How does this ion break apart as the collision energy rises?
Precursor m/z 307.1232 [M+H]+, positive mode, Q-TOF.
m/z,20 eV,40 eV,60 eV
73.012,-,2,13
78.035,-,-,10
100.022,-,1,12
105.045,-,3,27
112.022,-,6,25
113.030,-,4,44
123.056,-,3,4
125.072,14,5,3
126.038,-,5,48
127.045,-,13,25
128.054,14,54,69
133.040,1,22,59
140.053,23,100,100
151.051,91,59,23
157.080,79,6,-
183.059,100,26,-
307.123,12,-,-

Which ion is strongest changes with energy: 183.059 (C8H11N2OS+) at the low end, 140.053 (C7H10NS+) at the high end.
{"formula": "C14H18N4O2S", "smiles": "Cc1csc(C(C)CNC(=O)Nc2c[nH]c(=O)c(C)c2)n1"}
